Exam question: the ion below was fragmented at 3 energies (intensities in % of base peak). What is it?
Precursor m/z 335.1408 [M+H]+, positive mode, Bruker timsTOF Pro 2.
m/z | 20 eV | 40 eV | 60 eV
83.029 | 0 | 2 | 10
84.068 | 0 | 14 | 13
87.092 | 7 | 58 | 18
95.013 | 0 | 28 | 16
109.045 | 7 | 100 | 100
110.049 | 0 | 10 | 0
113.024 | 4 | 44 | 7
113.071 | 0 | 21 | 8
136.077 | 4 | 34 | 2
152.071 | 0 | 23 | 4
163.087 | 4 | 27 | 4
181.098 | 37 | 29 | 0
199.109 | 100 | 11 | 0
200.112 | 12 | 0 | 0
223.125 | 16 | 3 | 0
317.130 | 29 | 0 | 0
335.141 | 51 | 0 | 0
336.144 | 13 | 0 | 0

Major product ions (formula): 317.130 C17H18FN2O3+, 223.125 C12H16FN2O+, 113.071 C5H9N2O+, 109.045 C7H6F+, 95.013 C5H3O2+, 87.092 C4H11N2+, 84.068 C4H8N2+. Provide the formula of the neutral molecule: C17H19FN2O4. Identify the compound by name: 1-{4-[2-(2-fluorophenyl)acetyl]piperazine-1-carbonyl}cyclopropane-1-carboxylic acid. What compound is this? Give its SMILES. O=C(Cc1ccccc1F)N1CCN(C(=O)C2(C(=O)O)CC2)CC1.
